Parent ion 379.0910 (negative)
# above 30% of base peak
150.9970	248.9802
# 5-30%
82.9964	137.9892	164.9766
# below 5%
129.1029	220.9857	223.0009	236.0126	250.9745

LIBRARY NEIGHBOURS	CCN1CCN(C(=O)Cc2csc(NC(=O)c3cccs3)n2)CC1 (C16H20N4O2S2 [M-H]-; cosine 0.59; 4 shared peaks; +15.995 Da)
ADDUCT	[M-H]-
CANDIDATE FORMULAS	C16H20N4O3S2 (+1.6 ppm), C13H18F6N2O2S (-2.7 ppm), C18H19Cl2FN4 (+3.1 ppm), C12H26ClFN2O4S2 (-6.3 ppm), C13H22ClFN6S2 (-9.8 ppm); 166 CHNOPSFCl formulas within 10 ppm
FORMULA	C16H20N4O3S2
FRAGMENTS	248.9802 C10H5N2O2S2-, 164.9766 C6HN2O2S-, 150.9970 C6H3N2OS-
SMILES	CCCNC(=O)CN(C)C(=O)Cc1csc(NC(=O)c2cccs2)n1
INSTRUMENT	Bruker timsTOF Pro 2
COLLISION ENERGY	40 eV
CCS	184.8
